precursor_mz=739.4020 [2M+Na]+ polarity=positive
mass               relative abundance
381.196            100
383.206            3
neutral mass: 358.2057
formula: C21H27FN2O2
instrument: Bruker timsTOF Pro 2
collision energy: 20 eV
ccs: 269.1
